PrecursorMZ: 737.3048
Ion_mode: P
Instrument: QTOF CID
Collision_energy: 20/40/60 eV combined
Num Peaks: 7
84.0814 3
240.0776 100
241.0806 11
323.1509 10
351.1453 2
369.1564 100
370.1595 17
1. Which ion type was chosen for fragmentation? [2M+H]+
2. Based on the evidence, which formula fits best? C19H20N4O4
3. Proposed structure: C1CCCN(C(=O)c2cccc(NC(=O)c3ccnc(C)n3)c2)C1C(=O)O
